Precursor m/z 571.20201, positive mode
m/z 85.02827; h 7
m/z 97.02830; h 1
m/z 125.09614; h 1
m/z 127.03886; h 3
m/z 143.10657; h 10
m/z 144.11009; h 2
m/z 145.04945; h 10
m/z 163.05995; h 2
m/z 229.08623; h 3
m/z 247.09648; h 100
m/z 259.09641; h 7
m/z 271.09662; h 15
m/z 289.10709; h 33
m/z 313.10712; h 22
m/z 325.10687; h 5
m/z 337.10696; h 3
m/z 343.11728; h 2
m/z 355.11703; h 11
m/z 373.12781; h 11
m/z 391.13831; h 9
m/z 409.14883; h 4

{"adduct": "[M+H]+", "neutral_mass": "570.1949", "candidate_formulas": "C25H36Cl2N6O3S (+0.1 ppm), C26H34O14 (-0.2 ppm), C21H34ClF6N4O3P (-2.4 ppm), C18H32FN8O10P (-2.8 ppm), C25H33Cl2FN6O4 (+4.0 ppm); 330 CHNOPSFCl formulas within 5 ppm", "formula": "C26H34O14", "precursor_ion": "C26H35O14+", "fragments": "373.12781 C20H21O7+, 313.10712 C18H17O5+, 289.10709 C16H17O5+, 271.09662 C16H15O4+, 247.09648 C14H15O4+", "smiles": "COc1cc(OC2OC(COC3OC(CO)C(O)C(O)C3O)C(O)C(O)C2O)c2c(O)c(C(C)=O)c(C)cc2c1", "name": "Torachrysone gentiobioside", "main_family": "Fabaceae", "instrument": "Orbitrap ID-X", "collision_energy": "20% (normalized)"}
